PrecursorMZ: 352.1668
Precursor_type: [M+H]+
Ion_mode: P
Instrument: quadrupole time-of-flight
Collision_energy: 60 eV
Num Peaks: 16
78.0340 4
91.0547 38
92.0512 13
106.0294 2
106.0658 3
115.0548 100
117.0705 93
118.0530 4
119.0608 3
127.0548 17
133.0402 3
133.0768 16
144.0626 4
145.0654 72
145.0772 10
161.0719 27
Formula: C20H21N3O3
Rdbe: 12
Smiles: CC(NC(=O)c1cccnc1N1CCOCC1)c1cc2ccccc2o1
